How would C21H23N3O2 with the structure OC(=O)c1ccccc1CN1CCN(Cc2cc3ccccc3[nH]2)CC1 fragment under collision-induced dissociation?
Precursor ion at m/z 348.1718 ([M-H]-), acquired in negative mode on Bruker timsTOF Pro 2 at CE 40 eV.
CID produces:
304.182: 0.65
219.114: 0.47
129.058: 1.00
118.065: 0.02
116.051: 0.06
Collision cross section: 183.4
